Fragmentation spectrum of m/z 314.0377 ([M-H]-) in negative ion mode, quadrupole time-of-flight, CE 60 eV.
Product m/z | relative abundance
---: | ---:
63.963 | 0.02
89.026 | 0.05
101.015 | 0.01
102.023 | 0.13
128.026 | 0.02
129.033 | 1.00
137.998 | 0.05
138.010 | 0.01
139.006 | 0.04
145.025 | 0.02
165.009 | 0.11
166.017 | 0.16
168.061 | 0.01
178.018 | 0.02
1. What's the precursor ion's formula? C12H13ClN3O3S-
2. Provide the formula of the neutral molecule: C12H14ClN3O3S
3. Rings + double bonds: 7
4. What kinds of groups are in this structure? methoxy, aniline nitrogen, sulfonamide, benzene ring, pyrazole, aryl chloride
5. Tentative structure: COCC1(S(=O)(=O)Nc2ccc3[nH]ncc3c2Cl)CC1
